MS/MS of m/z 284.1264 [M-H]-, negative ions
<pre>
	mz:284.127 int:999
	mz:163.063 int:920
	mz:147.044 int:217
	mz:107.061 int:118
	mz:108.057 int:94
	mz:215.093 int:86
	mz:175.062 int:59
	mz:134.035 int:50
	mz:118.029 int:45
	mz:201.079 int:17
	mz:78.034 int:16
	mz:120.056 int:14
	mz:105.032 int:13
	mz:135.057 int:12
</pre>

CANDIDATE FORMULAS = C13H15N7O (-0.5 ppm), C12H25ClFNOS (+2.6 ppm), C18H17F2N (+2.7 ppm), C10H16FN7O2 (-4.5 ppm); 24 CHNOPSFCl formulas within 10 ppm
FORMULA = C13H15N7O
PRECURSOR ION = C13H14N7O-
RDBE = 10
SMILES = O=c1cc(CN2CCCC2c2ncn[nH]2)[nH]c2ccnn12
INSTRUMENT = Bruker timsTOF Pro 2
COLLISION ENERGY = 20/40/60 eV combined
CCS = 175.4
